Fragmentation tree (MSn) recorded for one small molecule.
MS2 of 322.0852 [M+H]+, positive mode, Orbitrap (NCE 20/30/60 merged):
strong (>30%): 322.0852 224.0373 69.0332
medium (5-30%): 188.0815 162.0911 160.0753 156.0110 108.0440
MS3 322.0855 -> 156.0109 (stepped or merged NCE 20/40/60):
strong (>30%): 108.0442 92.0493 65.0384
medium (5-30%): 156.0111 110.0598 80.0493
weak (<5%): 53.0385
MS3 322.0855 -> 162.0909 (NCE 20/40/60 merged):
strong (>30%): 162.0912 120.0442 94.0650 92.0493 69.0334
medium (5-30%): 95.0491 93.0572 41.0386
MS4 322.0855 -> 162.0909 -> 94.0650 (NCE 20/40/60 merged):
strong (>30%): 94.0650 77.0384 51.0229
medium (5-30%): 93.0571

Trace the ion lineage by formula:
C14H16N3O4S+ -(C8H10N2O2)-> C6H6NO2S+
C14H16N3O4S+ -(C4H4N2O3S)-> C10H12NO+ -(C4H4O)-> C6H8N+
1. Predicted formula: C14H15N3O4S
2. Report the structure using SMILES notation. Cc1cc(NS(=O)(=O)c2ccc(NC(=O)C3CC3)cc2)no1
